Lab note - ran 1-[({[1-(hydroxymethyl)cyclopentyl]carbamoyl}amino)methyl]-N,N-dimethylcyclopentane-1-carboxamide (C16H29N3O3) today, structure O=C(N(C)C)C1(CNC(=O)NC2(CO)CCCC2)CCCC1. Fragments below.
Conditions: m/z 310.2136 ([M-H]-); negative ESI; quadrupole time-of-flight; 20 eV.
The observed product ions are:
**+++ (> 30 %)** 169.0979, 310.2109, 140.0723
**++ (5–30 %)** 114.0913
